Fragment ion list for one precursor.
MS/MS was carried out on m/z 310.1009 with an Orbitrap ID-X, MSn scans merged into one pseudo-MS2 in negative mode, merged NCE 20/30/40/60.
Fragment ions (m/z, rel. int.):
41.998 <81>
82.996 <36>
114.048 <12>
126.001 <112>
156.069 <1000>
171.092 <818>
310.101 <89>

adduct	[M-H]-
formula	C17H17N3OS
name	N-{2-[4-(1-methyl-1H-pyrazol-5-yl)phenyl]ethyl}thiophene-3-carboxamide
smiles	Cn1nccc1-c1ccc(CCNC(=O)c2ccsc2)cc1
